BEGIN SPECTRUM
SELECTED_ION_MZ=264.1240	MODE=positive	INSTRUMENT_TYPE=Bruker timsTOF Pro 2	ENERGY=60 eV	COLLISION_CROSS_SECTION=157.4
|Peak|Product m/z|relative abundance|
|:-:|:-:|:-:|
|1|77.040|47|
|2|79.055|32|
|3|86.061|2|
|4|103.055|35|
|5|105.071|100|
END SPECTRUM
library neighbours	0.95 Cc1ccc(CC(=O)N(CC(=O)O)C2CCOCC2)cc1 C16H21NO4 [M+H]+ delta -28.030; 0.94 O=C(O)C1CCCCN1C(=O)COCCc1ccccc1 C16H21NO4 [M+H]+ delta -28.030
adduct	[M+H]+
candidate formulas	C7H17N7O2S (+1.1 ppm), C14H17NO4 (+3.7 ppm), C12H14FN5O (-5.8 ppm), C9H18ClN5O2 (+6.9 ppm), C7H14FN7O3 (+9.5 ppm); 15 CHNOPSFCl formulas within 10 ppm
formula	C14H17NO4
fragments	105.071 C8H9+, 103.055 C8H7+, 79.055 C6H7+, 77.040 C6H5+
diagnostic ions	77.040 = phenyl
smiles	CC(C(=O)NC1CCOC1C(=O)O)c1ccccc1
